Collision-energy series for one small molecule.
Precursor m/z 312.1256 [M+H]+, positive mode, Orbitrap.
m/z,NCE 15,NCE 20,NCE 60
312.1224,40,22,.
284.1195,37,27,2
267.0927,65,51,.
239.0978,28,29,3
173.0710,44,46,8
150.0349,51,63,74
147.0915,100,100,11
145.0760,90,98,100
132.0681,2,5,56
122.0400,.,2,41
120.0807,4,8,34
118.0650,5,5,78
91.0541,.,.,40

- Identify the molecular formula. C16H14FN5O
- Compound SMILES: Cc1ccccc1-n1nnc(C(=O)Nc2ccc(F)cc2)c1N
